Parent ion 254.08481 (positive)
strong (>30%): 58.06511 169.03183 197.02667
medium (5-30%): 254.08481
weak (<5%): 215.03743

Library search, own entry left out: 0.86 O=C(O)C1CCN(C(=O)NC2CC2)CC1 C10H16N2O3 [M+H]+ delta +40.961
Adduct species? [M+H]+
Possible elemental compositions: C10H9F2N5O (+0.1 ppm), C12H15NO3S (+1.1 ppm), C12H13ClFN3 (-2.6 ppm), C9H16FNO4S (-3.5 ppm), C7H10F3N5O2 (-4.4 ppm); 8 CHNOPSFCl formulas within 5 ppm
Molecular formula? C12H15NO3S
Identify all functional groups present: amide; sulfone; benzene ring
Assigned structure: N(C(=O)Cc1ccccc1S(C)(=O)=O)C1CC1
Which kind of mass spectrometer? Orbitrap ID-X
Energy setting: NCE 15
